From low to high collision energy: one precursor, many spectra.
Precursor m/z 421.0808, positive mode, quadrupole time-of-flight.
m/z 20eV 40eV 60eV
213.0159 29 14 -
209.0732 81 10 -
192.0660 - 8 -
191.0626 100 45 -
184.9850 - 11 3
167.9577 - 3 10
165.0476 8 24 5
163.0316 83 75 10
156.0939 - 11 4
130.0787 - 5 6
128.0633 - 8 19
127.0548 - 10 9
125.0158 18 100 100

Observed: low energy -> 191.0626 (C12H12Cl+) base peak; high energy -> 125.0158 (C7H6Cl+) base peak.
ADDUCT	[M+H]+
FRAGMENTS	213.0159 C8H9N2OS2+; 209.0732 C12H14ClO+; 191.0626 C12H12Cl+; 163.0316 C10H8Cl+; 156.0939 C12H12+; 128.0633 C10H8+; 125.0158 C7H6Cl+
FORMULA	C20H21ClN2O2S2
NAME	2-{[(4-chlorophenyl)(oxan-4-yl)methyl]sulfanyl}-3-ethyl-3H,4H-thieno[3,2-d]pyrimidin-4-one
SMILES	s1ccc2nc(SC(c3ccc(Cl)cc3)C3CCOCC3)n(CC)c(=O)c12
